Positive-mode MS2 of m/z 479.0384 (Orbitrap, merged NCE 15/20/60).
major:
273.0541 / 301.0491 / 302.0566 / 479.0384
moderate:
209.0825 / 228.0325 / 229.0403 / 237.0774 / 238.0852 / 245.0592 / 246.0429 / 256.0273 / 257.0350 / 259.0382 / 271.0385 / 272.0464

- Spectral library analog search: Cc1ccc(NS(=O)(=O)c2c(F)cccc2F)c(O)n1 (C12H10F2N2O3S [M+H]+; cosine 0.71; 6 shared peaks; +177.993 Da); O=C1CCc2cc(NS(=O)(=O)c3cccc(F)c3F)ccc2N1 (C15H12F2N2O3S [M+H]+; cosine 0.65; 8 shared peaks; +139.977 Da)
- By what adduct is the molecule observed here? [M+H]+
- Mass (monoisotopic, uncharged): 478.0314
- Which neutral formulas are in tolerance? C20H13ClF2N4O4S (-0.6 ppm), C25H9F3O7 (+2.3 ppm), C17H20Cl2F4N2OS2 (-4.0 ppm), C24H4F6N4O (+4.6 ppm), C10H20Cl2F3N6O4PS (-4.7 ppm); 268 CHNOPSFCl formulas within 5 ppm
- Identify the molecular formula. C20H13ClF2N4O4S
- Proposed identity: PI3K/mTOR Inhibitor-2
- Propose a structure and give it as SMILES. COc1ncc(-c2ccc3ncc(Cl)c(=O)n3c2)cc1NS(=O)(=O)c1ccc(F)cc1F
